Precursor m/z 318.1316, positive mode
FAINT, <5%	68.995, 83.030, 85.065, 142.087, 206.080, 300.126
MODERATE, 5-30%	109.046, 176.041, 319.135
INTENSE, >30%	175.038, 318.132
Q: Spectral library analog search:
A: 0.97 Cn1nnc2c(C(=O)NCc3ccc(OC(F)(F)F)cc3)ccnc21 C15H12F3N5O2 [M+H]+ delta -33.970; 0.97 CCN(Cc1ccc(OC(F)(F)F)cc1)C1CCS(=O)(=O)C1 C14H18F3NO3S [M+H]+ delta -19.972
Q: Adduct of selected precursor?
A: [M+H]+
Q: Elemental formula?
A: C15H18F3NO3
Q: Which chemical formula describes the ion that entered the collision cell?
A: C15H19F3NO3+
Q: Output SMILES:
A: CN(Cc1ccc(OC(F)(F)F)cc1)C(=O)C1CCOCC1
Q: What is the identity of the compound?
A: N-methyl-N-{[4-(trifluoromethoxy)phenyl]methyl}oxane-4-carboxamide
Q: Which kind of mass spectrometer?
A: Bruker timsTOF Pro 2
Q: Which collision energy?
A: 20/40/60 eV combined
Q: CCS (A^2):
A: 170.2
